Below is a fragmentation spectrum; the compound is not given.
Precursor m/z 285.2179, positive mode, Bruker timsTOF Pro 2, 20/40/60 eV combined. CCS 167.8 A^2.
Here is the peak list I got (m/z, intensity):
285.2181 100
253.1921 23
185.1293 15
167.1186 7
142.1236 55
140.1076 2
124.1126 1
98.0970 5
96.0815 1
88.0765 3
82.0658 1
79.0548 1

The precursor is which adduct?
[M+H]+
Write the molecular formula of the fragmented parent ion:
C15H29N2O3+
Composition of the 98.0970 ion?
C6H12N+
Neutral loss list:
CH4O (methanol) to 253.1921
Which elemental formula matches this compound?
C15H28N2O3
rdbe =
3
List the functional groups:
amide, alcohol, methoxy, tertiary amine, piperidine
Write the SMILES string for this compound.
COC1(CC(=O)NCC2CCN(CCO)CC2)CCC1
Structure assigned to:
N-{[1-(2-hydroxyethyl)piperidin-4-yl]methyl}-2-(1-methoxycyclobutyl)acetamide
